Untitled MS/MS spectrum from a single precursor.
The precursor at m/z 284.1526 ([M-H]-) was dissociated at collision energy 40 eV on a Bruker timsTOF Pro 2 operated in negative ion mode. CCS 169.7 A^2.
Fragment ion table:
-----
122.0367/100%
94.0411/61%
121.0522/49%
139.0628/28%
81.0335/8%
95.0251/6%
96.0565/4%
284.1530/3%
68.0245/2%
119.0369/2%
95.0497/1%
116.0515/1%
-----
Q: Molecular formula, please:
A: C15H19N5O
Q: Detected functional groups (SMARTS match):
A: amide; tertiary amine; benzene ring
Q: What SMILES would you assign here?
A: CN1Cc2ccccc2C(NC(=O)CCc2nnc[nH]2)C1
